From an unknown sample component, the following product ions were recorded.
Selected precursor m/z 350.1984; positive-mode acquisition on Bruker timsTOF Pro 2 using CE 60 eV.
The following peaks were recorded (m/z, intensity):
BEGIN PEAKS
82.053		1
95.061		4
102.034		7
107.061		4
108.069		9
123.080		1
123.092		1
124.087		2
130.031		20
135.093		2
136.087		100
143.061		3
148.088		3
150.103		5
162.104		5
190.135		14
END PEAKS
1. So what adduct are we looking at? [M+H]+
2. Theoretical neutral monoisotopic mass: 349.1903
3. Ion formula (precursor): C20H24N5O+
4. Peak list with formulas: 190.135 C11H16N3+, 136.087 C7H10N3+, 130.031 C8H4NO+, 108.069 C6H8N2+, 102.034 C7H4N+
5. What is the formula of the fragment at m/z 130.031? C8H4NO+
6. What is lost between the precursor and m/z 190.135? C9H8N2O
7. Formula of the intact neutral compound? C20H23N5O
8. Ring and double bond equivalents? 12
9. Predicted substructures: amide; aniline nitrogen; nitrile; benzene ring; piperidine; pyrimidine
10. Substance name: 4-cyano-N-[1-(2,6-dimethylpyrimidin-4-yl)piperidin-4-yl]-N-methylbenzamide
11. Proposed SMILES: Cc1cc(N2CCC(N(C)C(=O)c3ccc(C#N)cc3)CC2)nc(C)n1
